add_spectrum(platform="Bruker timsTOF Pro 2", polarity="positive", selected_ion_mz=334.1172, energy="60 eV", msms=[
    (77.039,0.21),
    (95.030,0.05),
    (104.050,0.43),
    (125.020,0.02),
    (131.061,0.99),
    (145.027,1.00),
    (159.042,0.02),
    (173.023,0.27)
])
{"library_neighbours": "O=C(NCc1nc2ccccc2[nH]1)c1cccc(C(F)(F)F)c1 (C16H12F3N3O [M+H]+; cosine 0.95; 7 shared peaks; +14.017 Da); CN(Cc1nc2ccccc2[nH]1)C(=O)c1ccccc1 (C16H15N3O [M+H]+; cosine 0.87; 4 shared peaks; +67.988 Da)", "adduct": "[M+H]+", "neutral_mass": "333.1089", "formula": "C17H14F3N3O", "diagnostic_ions": "77.039 = phenyl", "smiles": "CN(Cc1nc2ccccc2[nH]1)C(=O)c1ccc(C(F)(F)F)cc1"}
